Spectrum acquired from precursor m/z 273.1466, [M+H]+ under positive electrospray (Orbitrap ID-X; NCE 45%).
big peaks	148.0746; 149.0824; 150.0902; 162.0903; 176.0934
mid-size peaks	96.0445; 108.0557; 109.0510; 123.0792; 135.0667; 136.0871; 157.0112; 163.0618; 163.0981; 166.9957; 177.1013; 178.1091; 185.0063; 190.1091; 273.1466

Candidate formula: C13H16N6O
Report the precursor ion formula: C13H17N6O+
Which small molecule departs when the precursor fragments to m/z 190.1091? C4H5NO
Structure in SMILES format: N(C)(Cc1cc(C)on1)c1c(C)c(C)nc2ncnn12
